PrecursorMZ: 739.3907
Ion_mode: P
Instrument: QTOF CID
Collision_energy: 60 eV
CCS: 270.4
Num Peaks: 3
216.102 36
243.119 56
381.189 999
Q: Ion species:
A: [2M+Na]+
Q: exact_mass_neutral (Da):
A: 358.2005
Q: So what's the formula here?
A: C19H26N4O3
Q: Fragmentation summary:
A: 381.189 C19H26N4NaO3+; 216.102 C13H14NO2+
Q: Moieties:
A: amide; alcohol; benzene ring
Q: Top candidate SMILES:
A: CCc1ccc(OCC(=O)NCC2CC(c3nncn3C)CC2O)cc1
